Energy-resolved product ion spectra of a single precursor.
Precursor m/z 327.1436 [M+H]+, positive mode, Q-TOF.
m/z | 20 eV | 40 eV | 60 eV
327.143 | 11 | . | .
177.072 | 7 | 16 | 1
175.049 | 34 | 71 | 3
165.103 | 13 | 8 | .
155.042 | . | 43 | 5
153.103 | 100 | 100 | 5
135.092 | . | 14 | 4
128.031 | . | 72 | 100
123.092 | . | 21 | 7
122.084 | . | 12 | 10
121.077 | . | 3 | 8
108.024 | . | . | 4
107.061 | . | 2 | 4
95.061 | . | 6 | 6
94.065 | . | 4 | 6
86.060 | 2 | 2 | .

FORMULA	C15H17F3N4O
SMILES	Cn1nccc1C1OCCC1CNc1ncccc1C(F)(F)F
